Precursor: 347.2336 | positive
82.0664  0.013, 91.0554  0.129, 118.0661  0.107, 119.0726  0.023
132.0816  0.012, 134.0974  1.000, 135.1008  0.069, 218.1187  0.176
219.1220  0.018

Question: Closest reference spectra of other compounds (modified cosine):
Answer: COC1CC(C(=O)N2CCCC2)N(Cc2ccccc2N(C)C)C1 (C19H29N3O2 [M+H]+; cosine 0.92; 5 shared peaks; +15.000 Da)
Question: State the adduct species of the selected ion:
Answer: [M+H]+
Question: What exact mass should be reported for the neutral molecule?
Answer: 346.2256
Question: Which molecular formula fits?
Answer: C20H30N2O3
Question: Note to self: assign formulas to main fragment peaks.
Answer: 218.1187 C13H16NO2+, 134.0974 C9H12N+, 118.0661 C8H8N+, 91.0554 C7H7+
Question: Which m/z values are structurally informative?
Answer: 91.0554 = benzyl/tropylium
Question: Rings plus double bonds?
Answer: 7
Question: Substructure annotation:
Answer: ester; amide; tertiary amine; benzene ring; piperidine
Question: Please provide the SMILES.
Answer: CN(C)C(C(=O)N1CCC(C(=O)OC(C)(C)C)CC1)c1ccccc1
Question: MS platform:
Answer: Bruker timsTOF Pro 2
Question: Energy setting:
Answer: 60 eV
Question: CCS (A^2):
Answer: 188.1
